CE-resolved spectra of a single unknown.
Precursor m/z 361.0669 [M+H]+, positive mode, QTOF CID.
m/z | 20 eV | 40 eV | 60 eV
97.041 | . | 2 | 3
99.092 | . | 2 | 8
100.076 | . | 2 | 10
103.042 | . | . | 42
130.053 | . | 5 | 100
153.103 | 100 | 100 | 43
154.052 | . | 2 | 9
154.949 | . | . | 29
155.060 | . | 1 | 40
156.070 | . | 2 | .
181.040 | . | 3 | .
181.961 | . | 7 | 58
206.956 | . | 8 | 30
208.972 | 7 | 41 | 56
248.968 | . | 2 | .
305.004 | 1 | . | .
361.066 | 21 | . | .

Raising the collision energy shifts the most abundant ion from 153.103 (C8H13N2O+) to 130.053 (C8H6N2+).
Q: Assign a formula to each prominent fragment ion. 208.972 C8H6BrN2+; 206.956 C8H4BrN2+; 181.961 C7H5BrN+; 155.060 C10H7N2+; 154.949 C6H4Br+; 153.103 C8H13N2O+; 130.053 C8H6N2+; 103.042 C7H5N+. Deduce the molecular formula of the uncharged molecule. C16H17BrN4O. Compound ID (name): 5-bromo-2-[3-(3-tert-butyl-1,2,4-oxadiazol-5-yl)azetidin-1-yl]benzonitrile. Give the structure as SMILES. o1nc(C(C)(C)C)nc1C1CN(c2ccc(Br)cc2C#N)C1.
